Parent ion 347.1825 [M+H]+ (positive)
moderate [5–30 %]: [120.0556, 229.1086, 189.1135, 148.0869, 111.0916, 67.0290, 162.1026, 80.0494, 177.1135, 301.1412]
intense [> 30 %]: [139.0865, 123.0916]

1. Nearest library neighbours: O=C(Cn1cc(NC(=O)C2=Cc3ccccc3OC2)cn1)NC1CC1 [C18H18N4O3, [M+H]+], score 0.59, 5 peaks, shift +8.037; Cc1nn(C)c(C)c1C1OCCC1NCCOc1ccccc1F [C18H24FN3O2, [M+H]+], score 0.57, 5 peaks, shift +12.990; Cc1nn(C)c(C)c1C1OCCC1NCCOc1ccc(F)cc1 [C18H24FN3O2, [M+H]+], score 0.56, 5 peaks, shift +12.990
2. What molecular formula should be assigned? C16H22N6O3
3. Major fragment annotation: 301.1412 C14H17N6O2+; 111.0916 C6H11N2+; 80.0494 C5H6N+
4. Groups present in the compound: imidazole, pyrazole, pyrimidine
5. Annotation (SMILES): CCOCCn1c(-n2nc(C)c(C)c2C)nc2c1c(=O)[nH]c(=O)n2C
6. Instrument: Orbitrap ID-X
7. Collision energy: NCE 60
